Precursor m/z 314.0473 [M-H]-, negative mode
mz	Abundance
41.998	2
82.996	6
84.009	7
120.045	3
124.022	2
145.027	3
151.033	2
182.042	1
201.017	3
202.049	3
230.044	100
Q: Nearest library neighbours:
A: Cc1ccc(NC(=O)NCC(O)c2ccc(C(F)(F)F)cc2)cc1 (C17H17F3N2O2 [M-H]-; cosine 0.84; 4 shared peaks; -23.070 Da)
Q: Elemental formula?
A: C14H12F3NO2S
Q: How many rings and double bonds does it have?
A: 8
Q: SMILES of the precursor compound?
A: O=C(NCC(O)c1cccs1)c1cccc(C(F)(F)F)c1
Q: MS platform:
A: Orbitrap ID-X
Q: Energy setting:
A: 30% (normalized)
